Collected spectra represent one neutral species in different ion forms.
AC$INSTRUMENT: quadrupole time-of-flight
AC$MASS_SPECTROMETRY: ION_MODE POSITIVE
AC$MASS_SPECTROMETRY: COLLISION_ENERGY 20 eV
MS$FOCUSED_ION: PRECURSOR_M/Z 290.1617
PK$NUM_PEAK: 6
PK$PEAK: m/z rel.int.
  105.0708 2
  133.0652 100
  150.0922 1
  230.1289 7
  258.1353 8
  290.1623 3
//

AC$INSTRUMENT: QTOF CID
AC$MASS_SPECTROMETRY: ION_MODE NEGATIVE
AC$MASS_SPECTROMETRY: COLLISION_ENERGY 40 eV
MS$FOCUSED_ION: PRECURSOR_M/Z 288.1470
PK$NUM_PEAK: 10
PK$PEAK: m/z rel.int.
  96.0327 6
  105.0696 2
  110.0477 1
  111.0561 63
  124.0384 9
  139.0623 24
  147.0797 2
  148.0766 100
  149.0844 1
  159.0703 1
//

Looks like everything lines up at 289.1544 from 290.1617 as [M+H]+, 289.1543 from 288.1470 as [M-H]- neutral.
Elemental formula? C14H19N5O2. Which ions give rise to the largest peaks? from the [M-H]- precursor, 148.0766 C9H10NO-, 139.0623 C5H7N4O-. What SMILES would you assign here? CCc1ccc(C(=O)NC(C)(COC)c2nn[nH]n2)cc1.
